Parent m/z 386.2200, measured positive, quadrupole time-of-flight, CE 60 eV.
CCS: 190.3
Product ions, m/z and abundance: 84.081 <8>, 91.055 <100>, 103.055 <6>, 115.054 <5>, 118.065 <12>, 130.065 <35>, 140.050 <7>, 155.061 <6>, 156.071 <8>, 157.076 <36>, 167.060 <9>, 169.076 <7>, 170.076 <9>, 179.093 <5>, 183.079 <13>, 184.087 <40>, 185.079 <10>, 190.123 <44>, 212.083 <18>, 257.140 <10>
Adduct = [M+H]+
Formula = C20H27N5O3
Smiles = CN(C)C(=O)Cn1cc(NC(=O)C(c2ccccc2)N2CCC(O)CC2)cn1
